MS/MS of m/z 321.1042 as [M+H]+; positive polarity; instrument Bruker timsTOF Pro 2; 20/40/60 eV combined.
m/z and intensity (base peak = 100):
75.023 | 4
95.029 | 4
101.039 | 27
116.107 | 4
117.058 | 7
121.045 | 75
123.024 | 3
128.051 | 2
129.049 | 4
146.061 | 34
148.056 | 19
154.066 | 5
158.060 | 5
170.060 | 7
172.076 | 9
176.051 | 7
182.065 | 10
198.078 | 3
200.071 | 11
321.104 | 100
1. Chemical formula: C19H13FN2O2
2. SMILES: Fc1cccc(-c2nc(COc3ccc4ncccc4c3)co2)c1
